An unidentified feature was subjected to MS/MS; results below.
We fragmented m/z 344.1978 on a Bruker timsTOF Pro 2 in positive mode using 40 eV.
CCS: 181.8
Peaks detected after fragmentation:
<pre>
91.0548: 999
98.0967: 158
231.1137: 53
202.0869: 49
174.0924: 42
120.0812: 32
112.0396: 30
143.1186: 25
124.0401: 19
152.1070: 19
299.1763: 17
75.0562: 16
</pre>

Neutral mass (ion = [M+H]+): 344.1978 - 1.0073 = 343.1905 Da.
40 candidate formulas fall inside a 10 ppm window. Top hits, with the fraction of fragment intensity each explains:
C12H25N9OS +0.7 ppm, 97%
C19H25N3O3 +2.7 ppm, 100%
C12H22FN9O2 +7.2 ppm, 97%
The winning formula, C19H25N3O3, shows a +2.7 ppm deviation and RDBE 9.
Reading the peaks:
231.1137 C13H15N2O2+, loss of C6H11NO
202.0869 C12H12NO2+, loss of C7H14N2O
174.0924 C11H12NO+, loss of C8H14N2O2
98.0967 C6H12N+, loss of C13H14N2O3
91.0548 C7H7+, loss of C12H19N3O3; benzyl/tropylium
Annotation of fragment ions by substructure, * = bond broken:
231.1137 *CN(*)C(=O)C1CC(=O)N(Cc2ccccc2)C1
202.0869 *C(=O)C1CC(=O)N(Cc2ccccc2)C1
174.0924 *C1CC(=O)N(Cc2ccccc2)C1
98.0967 *CN(*)C1CCCC1
Which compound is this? 2-[1-(1-benzyl-5-oxopyrrolidin-3-yl)-N-cyclopentylformamido]acetamide, C19H25N3O3, SMILES NC(=O)CN(C(=O)C1CC(=O)N(Cc2ccccc2)C1)C1CCCC1.
